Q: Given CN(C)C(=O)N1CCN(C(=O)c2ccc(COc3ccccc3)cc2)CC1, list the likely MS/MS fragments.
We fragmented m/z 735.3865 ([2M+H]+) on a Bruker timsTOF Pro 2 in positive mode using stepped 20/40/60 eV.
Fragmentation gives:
+++ 30-100%: [368.198 [C21H26N3O3+], 211.076 [C14H11O2+]]
++ 5-30%: [323.139 [C19H19N2O3+], 118.041, 72.044 [C3H6NO+]]
